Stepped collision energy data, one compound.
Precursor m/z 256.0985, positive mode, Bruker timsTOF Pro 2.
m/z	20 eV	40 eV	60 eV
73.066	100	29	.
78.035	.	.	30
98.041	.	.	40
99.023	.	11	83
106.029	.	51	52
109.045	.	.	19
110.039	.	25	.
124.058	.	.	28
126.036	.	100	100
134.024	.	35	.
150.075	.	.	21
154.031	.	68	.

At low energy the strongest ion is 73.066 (C4H9O+), but at high energy 126.036 (C6H5FNO+) outgrows it.
{"adduct": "[M+H]+", "fragments": "154.031 C7H5FNO2+; 126.036 C6H5FNO+; 110.039 C6H5FN+; 109.045 C7H6F+; 106.029 C6H4NO+; 73.066 C4H9O+", "formula": "C12H14FNO4", "smiles": "CCC(OC)C(=O)Nc1ccc(C(=O)O)cc1F", "name": "3-fluoro-4-(2-methoxybutanamido)benzoic acid"}
